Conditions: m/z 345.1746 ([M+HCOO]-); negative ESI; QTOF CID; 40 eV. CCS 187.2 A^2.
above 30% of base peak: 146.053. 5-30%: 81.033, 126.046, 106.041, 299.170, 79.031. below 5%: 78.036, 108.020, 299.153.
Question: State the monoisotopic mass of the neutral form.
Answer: 300.1762
Question: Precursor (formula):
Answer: C15H23F2N4O3-
Question: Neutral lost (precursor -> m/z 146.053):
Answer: C10H17NO3
Question: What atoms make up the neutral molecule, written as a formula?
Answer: C14H22F2N4O
Question: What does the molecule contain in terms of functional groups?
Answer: urea, pyrazole
Question: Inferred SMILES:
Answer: CC1(C)CCC(NC(=O)Nc2cnn(CC(F)F)c2)CC1
